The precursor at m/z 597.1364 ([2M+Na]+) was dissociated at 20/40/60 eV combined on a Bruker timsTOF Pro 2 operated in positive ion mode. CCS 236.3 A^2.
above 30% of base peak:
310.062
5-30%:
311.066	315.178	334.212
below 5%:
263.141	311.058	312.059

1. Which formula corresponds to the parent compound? C14H13N3O2S
2. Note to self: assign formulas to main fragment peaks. 310.062 C14H13N3NaO2S+
